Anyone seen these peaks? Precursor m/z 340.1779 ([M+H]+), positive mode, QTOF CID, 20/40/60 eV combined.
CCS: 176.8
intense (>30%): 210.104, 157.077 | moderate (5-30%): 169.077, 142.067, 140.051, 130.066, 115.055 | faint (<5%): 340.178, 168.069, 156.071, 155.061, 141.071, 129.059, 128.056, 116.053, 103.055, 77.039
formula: C18H21N5O2
groups: amide; tertiary amine; nitrile; benzene ring; morpholine; pyrazole
smiles: N#CCCn1cc(CN2CCOC(C(N)=O)C2)c(-c2ccccc2)n1
